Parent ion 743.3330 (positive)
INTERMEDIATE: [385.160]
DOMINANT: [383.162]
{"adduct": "[2M+Na]+", "neutral_mass": "360.1717", "formula": "C19H25ClN4O", "instrument": "Bruker timsTOF Pro 2", "collision_energy": "40 eV", "ccs": "266.9"}
